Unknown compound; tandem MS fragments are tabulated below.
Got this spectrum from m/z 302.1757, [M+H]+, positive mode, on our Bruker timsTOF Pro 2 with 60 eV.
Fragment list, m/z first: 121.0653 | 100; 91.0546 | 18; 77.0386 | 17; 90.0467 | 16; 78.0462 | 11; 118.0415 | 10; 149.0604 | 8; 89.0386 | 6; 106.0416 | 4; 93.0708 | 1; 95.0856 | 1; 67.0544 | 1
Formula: C18H23NO3
Groups: ester; amide; methoxy; benzene ring
Smiles: c1cc(CNC(=O)CC2CC3CCC2C3)ccc1C(=O)OC
Name: methyl 4-[(2-{bicyclo[2.2.1]heptan-2-yl}acetamido)methyl]benzoate
